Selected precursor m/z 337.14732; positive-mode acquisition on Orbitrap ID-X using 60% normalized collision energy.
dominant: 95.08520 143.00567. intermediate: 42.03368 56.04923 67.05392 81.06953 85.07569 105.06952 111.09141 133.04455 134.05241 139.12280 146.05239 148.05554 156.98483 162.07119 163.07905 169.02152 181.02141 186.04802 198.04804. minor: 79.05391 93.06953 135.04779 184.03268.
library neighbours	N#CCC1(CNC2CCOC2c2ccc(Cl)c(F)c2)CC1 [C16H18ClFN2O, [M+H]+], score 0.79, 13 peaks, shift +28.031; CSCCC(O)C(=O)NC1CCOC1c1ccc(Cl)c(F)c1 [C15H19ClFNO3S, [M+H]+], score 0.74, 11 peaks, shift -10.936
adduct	[M+H]+
formula	C18H22ClFN2O
fragments	146.05239 C10H7F+, 143.00567 C7H5ClF+, 95.08520 C7H11+
smiles	CC1(C#N)CCC(NC2CCOC2c2ccc(Cl)c(F)c2)CC1
